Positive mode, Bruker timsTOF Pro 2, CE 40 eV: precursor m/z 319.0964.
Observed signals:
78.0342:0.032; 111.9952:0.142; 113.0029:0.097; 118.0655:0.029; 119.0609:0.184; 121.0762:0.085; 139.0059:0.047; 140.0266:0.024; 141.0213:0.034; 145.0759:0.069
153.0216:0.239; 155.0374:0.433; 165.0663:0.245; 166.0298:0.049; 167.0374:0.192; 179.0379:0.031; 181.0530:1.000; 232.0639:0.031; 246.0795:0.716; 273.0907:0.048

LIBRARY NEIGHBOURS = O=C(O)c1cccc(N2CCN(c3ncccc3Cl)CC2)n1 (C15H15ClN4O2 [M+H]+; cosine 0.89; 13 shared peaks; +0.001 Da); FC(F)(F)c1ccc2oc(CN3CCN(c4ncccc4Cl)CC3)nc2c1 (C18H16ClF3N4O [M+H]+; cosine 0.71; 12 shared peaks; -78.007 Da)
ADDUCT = [M+H]+
CANDIDATE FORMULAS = C8H15ClN10S (+0.3 ppm), C7H17Cl2FN8O (+1.5 ppm), C15H15ClN4O2 (+2.4 ppm), C11H8F2N10 (-3.2 ppm), C12H15FN2O7 (+8.8 ppm); 75 CHNOPSFCl formulas within 10 ppm
FORMULA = C15H15ClN4O2
PRECURSOR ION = C15H16ClN4O2+
GROUPS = carboxylic acid, pyridine, piperazine, aryl chloride
NAME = 6-[4-(5-chloropyridin-2-yl)piperazin-1-yl]pyridine-2-carboxylic acid
SMILES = C1CN(c2cccc(C(=O)O)n2)CCN1c1ccc(Cl)cn1
